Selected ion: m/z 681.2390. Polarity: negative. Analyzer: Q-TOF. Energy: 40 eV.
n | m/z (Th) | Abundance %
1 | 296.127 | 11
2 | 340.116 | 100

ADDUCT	[2M-H]-
FORMULA	C17H18F3NO3
PRECURSOR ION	C34H35F6N2O6-
FRAGMENTS	340.116 C17H17F3NO3-; 296.127 C16H17F3NO-
SMILES	O=C(O)C1CCCN(C(=O)C2CC2c2cccc(C(F)(F)F)c2)C1
NAME	1-{2-[3-(trifluoromethyl)phenyl]cyclopropanecarbonyl}piperidine-3-carboxylic acid
